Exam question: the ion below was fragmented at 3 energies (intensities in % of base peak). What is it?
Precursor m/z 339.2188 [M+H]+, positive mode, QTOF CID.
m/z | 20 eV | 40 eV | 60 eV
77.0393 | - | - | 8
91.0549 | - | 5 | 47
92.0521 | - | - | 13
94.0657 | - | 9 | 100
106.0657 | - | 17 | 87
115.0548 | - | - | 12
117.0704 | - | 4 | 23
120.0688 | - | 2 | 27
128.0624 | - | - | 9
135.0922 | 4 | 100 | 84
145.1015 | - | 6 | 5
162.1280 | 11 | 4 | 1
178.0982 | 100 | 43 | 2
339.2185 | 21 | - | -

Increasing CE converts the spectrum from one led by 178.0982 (C9H12N3O+) to one led by 94.0657 (C6H8N+).
Q: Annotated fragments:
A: 178.0982 C9H12N3O+, 162.1280 C11H16N+, 135.0922 C8H11N2+, 120.0688 C7H8N2+, 117.0704 C9H9+, 115.0548 C9H7+, 106.0657 C7H8N+, 94.0657 C6H8N+
Q: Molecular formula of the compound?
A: C20H26N4O
Q: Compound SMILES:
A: C(=O)(NCc1cccc(N(C)C)n1)N1CCC(Cc2ccccc2)C1
